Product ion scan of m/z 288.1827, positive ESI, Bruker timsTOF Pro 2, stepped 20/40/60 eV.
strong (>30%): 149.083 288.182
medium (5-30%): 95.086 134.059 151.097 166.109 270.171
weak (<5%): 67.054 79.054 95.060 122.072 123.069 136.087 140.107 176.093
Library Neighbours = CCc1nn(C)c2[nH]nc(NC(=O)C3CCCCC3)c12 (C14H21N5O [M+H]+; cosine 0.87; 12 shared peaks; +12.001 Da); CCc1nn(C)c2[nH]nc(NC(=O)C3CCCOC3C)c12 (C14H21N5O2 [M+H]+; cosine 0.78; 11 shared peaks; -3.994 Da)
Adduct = [M+H]+
Neutral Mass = 287.1746
Formula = C15H21N5O
Smiles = CCc1nn(C)c2[nH]nc(NC(=O)C3CC4CCC3C4)c12
